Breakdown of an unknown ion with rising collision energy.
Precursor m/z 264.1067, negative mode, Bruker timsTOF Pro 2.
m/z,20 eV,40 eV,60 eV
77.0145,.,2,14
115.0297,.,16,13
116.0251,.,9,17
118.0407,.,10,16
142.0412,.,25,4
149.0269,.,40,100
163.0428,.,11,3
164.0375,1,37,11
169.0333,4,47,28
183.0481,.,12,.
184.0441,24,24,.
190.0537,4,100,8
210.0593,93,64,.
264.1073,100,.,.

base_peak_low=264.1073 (C12H12F2N5-); base_peak_high=149.0269 (C6H2FN4-)
adduct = [M-H]-
fragments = 210.0593 C8H6F2N5-, 190.0537 C8H5FN5-, 184.0441 C6H4F2N5-, 183.0481 C7H5F2N4-, 169.0333 C6H3F2N4-, 164.0375 C6H3FN5-, 163.0428 C7H4FN4-, 149.0269 C6H2FN4-
formula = C12H13F2N5
smiles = c1(C(F)F)nnc2ccc(NC3CC=CCC3)nn12
name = N-(cyclohex-3-en-1-yl)-3-(difluoromethyl)-[1,2,4]triazolo[4,3-b]pyridazin-6-amine
